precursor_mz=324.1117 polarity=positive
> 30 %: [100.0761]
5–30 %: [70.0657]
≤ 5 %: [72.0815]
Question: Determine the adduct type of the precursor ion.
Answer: [M+H]+
Question: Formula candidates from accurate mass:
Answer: C15H18ClN3O3 (+2.3 ppm), C13H22FNO3S2 (+5.9 ppm), C12H18FNO8 (+8.6 ppm); 56 CHNOPSFCl formulas within 10 ppm
Question: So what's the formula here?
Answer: C15H18ClN3O3
Question: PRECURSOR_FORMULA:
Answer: C15H19ClN3O3+
Question: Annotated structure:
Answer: OCCC1COCCN1Cc1nc(-c2ccc(Cl)cc2)no1
Question: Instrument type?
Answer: Bruker timsTOF Pro 2
Question: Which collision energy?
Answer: 60 eV
Question: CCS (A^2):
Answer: 177.5
